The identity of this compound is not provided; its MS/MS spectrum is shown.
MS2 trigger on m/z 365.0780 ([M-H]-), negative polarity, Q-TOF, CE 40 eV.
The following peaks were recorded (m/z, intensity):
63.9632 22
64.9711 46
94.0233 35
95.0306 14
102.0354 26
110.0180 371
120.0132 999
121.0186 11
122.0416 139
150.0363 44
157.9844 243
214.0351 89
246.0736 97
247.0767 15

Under [M-H]-, neutral M equals 365.0780 + 1.0073 = 366.0853 Da.
Formula: C17H16F2N2O3S, +0.8 ppm, RDBE 10 (one of 150 candidates at 10 ppm).
MS2 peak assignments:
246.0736 C14H10F2NO-, loss of C3H5NO2S
157.9844 C6H3FO2S-, loss of C11H12FN2O
122.0416 C7H5FN-, loss of C10H10FNO3S
120.0132 C3H6NO2S-, loss of C14H9F2NO
64.9711 HO2S-, loss of C17H14F2N2O
Fragment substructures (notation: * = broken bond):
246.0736 *c1cc(C(=O)NCc2ccc(F)cc2)ccc1F
157.9844 *c1ccc(F)c(S(*)(=O)=O)c1
122.0416 *NCc1ccc(F)cc1
120.0132 *S(=O)(=O)N1CCC1
Match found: C17H16F2N2O3S / c1(CNC(=O)c2ccc(F)c(S(=O)(=O)N3CCC3)c2)ccc(F)cc1
